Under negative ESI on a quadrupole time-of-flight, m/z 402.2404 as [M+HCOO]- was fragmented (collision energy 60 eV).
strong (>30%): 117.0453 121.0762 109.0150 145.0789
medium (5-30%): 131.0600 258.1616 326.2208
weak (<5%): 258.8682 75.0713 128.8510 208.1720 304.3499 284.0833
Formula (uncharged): C21H31N3O2
Record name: N-(dicyclopropylmethyl)-2-({2-[4-(hydroxymethyl)piperidin-1-yl]phenyl}amino)acetamide
Assigned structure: O=C(CNc1ccccc1N1CCC(CO)CC1)NC(C1CC1)C1CC1
